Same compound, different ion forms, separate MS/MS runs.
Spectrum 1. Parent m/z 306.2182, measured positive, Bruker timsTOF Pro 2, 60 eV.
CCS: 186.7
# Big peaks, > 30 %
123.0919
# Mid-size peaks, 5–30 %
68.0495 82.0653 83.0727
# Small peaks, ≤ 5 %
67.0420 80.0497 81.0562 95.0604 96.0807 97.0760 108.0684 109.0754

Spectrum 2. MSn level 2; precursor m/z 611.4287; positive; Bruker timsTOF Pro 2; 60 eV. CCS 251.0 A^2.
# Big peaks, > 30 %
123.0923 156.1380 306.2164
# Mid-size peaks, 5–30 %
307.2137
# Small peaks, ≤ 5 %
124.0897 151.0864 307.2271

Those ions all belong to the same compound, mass 305.2109 from 306.2182 as [M+H]+; 305.2107 from 611.4287 as [2M+H]+.
Question: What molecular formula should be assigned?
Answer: C17H27N3O2
Question: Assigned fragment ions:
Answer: from the [2M+H]+ precursor, 306.2164 C17H28N3O2+; 156.1380 C9H18NO+; 123.0923 C7H11N2+
Question: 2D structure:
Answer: Cc1n[nH]c(C)c1C(C)C(=O)N1CCC(C2CCOCC2)C1
Question: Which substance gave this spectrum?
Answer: 2-(3,5-dimethyl-1H-pyrazol-4-yl)-1-[3-(oxan-4-yl)pyrrolidin-1-yl]propan-1-one
